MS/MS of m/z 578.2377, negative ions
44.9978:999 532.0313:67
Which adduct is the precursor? [M+HCOO]-
Neutral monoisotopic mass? 533.2402
Formula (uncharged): C30H30F3N5O
What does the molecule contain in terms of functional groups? amide, secondary amine, aniline nitrogen, benzene ring, piperazine, pyrazole, trifluoromethyl
SMILES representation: CNC(=O)CCc1cc(-c2ccc(-c3ccc(C(F)(F)F)cc3)cc2)nn1-c1ccc(N2CCNCC2)cc1
Identified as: ILK-IN-2
Instrument: Orbitrap ID-X
CE: NCE 20
